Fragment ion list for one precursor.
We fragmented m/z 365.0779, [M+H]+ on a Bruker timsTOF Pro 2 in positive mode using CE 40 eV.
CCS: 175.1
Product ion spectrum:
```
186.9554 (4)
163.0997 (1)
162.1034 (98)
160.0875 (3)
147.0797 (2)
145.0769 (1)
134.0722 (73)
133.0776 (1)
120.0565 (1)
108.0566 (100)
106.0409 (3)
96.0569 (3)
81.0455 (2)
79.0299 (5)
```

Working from [M+H]+: M = 365.0779 - 1.0073 = 364.0706 Da.
Elemental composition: C16H18BrFN4, +2.0 ppm, RDBE 9.
Can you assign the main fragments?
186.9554 C7H5BrF+, loss of C9H14N4
162.1034 C9H12N3+, loss of C7H7BrFN
134.0722 C7H8N3+, loss of C9H11BrFN
108.0566 C5H6N3+, loss of C11H13BrFN
106.0409 C5H4N3+, loss of C11H15BrFN
79.0299 C4H3N2+, loss of C12H16BrFN2
Fragment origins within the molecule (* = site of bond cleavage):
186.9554 *Cc1cc(Br)ccc1F
162.1034 *C1CCN(c2ncccn2)CC1
79.0299 *c1ncccn1
Structure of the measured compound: N-[(5-bromo-2-fluorophenyl)methyl]-1-(pyrimidin-2-yl)piperidin-4-amine, C16H18BrFN4, Fc1ccc(Br)cc1CNC1CCN(c2ncccn2)CC1.
